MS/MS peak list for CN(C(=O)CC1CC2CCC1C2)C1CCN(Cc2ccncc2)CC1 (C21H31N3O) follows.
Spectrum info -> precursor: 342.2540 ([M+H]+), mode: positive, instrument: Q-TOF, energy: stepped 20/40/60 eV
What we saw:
30-100%: m/z 175.124 [C11H15N2+] 342.255 [C21H32N3O+]
5-30%: m/z 92.050 [C6H6N+] 109.102 [C8H13+] 121.076 [C7H9N2+] 206.166 [C12H20N3+]
0-5%: m/z 67.054 [C5H7+]
Ion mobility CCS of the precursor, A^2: 186.8
